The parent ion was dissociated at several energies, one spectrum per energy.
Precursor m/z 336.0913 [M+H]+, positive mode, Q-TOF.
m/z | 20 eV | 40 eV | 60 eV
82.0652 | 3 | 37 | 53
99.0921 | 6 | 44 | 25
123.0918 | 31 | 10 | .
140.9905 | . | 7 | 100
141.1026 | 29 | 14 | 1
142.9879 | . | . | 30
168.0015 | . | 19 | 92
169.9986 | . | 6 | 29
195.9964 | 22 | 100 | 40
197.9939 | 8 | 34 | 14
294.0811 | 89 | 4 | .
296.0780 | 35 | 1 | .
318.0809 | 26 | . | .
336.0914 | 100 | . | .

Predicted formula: C16H15ClFN3O2
Structure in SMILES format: O=C1CC2CCC(CN1)N2C(=O)c1[nH]c2ccc(F)cc2c1Cl
